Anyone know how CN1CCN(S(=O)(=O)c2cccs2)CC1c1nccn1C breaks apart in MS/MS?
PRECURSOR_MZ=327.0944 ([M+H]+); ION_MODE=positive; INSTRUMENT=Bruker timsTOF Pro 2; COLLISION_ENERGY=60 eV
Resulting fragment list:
# ABUNDANT [above 30% of base peak]
83.0611, 97.0767
# LESS ABUNDANT [5-30%]
82.0532, 96.0688
# LOW ABUNDANCE [below 5%]
81.0455, 136.0877
CCS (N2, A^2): 166.8
